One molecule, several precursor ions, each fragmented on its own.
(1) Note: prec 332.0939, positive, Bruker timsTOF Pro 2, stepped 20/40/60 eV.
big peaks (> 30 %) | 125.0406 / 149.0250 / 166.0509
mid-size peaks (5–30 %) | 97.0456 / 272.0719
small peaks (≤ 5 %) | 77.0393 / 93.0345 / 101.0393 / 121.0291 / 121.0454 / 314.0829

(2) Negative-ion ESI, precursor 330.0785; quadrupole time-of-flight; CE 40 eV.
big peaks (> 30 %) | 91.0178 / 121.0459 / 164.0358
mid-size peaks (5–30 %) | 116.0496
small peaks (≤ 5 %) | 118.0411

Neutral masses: 331.0866 from 332.0939 as [M+H]+; 331.0858 from 330.0785 as [M-H]-.
formula	C17H14FNO5
fragments	from the [M+H]+ precursor, 272.0719 C15H11FNO3+; 97.0456 C6H6F+
smiles	O1COc2cccc(C(=O)NC(CC(=O)O)c3ccc(F)cc3)c21
